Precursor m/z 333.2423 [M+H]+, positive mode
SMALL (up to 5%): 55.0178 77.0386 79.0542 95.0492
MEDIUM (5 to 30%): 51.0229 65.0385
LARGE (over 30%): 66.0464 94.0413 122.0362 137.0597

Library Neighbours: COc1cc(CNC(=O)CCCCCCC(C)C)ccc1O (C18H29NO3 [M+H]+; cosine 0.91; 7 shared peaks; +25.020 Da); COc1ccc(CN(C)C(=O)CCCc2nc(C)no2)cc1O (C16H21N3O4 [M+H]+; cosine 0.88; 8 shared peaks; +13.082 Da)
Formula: C21H32O3
Fragments: 137.0597 C8H9O2+; 94.0413 C6H6O+; 66.0464 C5H6+
Class: Phenols
Np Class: Polyketides / Aromatic polyketides / Catechols with side chains
Groups: ketone, phenol, methoxy, benzene ring, long alkyl chain
Smiles: CCCCCCCCCC=CC(=O)CCc1ccc(O)c(OC)c1
Name: 10-Shogaol
Instrument: Orbitrap ID-X, MSn scans merged into one pseudo-MS2
Collision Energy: merged NCE 15/20/40/60
